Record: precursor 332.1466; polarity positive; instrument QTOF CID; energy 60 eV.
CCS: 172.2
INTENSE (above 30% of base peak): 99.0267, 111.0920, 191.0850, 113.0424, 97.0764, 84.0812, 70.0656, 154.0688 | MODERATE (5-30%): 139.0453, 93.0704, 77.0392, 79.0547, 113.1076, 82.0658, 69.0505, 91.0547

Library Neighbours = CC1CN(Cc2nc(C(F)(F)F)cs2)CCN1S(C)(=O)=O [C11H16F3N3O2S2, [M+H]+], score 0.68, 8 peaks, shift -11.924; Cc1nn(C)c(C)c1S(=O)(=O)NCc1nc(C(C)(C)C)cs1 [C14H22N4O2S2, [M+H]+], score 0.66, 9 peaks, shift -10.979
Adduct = [M+H]+
Candidate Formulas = C14H25N3O2S2 (+1.5 ppm), C8H23Cl2N9O (-2.8 ppm), C12H22N5O4P (-4.9 ppm), C16H23F2NO2S (-7.3 ppm), C14H17F4N5 (-8.1 ppm); 48 CHNOPSFCl formulas within 10 ppm
Formula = C14H25N3O2S2
Groups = tertiary amine, sulfonamide, piperazine, thiazole
Smiles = CC1CN(Cc2nc(C(C)(C)C)cs2)CCN1S(C)(=O)=O
